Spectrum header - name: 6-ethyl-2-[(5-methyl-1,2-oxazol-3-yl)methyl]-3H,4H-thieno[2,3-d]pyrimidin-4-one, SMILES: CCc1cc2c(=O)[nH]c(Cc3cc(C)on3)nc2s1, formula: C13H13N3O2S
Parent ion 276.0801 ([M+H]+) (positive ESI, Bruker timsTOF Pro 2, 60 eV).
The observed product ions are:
Big peaks: 110.0067 138.0011 151.0089 166.0325
Mid-size peaks: 77.0388 82.9952 96.0033 96.0445 109.0110 110.0191 123.0139 163.0329 164.0176 178.0204 191.0284 218.0382
Ion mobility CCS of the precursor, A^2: 159.4
